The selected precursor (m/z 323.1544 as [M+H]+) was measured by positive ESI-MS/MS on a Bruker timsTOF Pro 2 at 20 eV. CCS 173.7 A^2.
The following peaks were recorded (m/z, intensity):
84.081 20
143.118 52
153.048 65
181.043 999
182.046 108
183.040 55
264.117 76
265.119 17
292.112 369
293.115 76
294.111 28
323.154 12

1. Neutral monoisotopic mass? 322.1463
2. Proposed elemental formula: C15H22N4O2S
3. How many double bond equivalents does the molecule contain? 7
4. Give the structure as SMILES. CNC(=O)C1CCCCN1C(=O)CSc1nc(C)cc(C)n1
